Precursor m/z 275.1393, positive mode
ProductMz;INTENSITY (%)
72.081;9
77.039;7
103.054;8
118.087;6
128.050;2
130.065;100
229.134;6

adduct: [M+H]+
formula: C15H18N2O3
fragments: 229.134 C14H17N2O+; 130.065 C9H8N+; 118.087 C5H12NO2+; 77.039 C6H5+; 72.081 C4H10N+
diagnostic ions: 130.065 = indolylmethyl (quinolinium); 77.039 = phenyl; 72.081 = valine immonium
class: Organic acids and derivatives > Carboxylic acids and derivatives
np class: Amino acids and Peptides > Small peptides
smiles: CC(C)C(NC(=O)Cc1c[nH]c2ccccc12)C(=O)O
name: 2-[2-(1H-indol-3-yl)acetamido]-3-methylbutanoic acid
reported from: Solanum lycopersicum
instrument: Bruker timsTOF Pro 2
collision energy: stepped 20/40/60 eV
ccs: 162.2
